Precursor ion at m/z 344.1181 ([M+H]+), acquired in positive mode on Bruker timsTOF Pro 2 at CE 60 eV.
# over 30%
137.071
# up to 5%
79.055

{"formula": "C16H17N5O2S", "smiles": "COc1ccc(-c2nsc(NC(=O)c3c(C)nn(C)c3C)n2)cc1"}
